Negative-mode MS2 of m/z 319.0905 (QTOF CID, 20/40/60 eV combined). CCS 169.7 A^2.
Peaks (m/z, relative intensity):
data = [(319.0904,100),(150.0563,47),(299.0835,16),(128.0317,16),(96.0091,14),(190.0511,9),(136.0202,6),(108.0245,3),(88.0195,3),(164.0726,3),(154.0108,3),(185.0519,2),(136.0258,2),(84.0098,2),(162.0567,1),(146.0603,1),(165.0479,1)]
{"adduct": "[M-H]-", "formula": "C16H14F2N2O3", "smiles": "O=C(CN1C(=O)C2CC=CCC2C1=O)Nc1cc(F)ccc1F"}
